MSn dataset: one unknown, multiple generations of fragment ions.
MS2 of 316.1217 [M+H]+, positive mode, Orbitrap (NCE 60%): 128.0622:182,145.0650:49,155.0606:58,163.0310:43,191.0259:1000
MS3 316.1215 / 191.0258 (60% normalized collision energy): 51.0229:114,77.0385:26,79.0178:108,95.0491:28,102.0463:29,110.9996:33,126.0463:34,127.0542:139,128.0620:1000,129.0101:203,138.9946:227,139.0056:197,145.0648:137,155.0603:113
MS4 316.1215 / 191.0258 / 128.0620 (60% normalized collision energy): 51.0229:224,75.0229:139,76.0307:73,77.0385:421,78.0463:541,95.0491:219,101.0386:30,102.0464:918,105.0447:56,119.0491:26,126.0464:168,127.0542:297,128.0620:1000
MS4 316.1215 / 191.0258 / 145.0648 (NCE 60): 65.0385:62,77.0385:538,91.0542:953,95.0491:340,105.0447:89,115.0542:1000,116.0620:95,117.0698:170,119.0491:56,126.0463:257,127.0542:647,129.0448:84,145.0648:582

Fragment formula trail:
C17H19ClN3O+, minus C6H11N3 gives C11H8ClO+, minus CClO gives C10H8+
Molecular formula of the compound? C17H18ClN3O. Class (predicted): Halobenzenes. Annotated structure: Clc1cccc(-c2ccc(CNCCCn3ccnc3)o2)c1.
